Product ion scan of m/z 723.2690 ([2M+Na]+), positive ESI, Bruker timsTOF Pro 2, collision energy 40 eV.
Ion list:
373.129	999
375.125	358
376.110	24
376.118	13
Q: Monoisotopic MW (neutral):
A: 350.1397
Q: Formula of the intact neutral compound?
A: C18H23ClN2O3
